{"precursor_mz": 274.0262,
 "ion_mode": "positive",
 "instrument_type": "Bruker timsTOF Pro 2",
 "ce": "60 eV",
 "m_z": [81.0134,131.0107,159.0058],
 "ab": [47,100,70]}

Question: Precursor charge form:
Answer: [M+H]+
Question: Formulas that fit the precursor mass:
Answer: C10H6F3N3OS (+2.0 ppm), C6H10Cl2FN5O2 (-2.3 ppm), C7H14Cl2N3O2P (-4.2 ppm), C12H4F5NO (-8.7 ppm); 41 CHNOPSFCl formulas within 10 ppm
Question: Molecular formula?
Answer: C10H6F3N3OS
Question: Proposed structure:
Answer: Cc1nsc(NC(=O)c2c(F)cc(F)cc2F)n1
Question: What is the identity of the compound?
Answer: 2,4,6-trifluoro-N-(3-methyl-1,2,4-thiadiazol-5-yl)benzamide
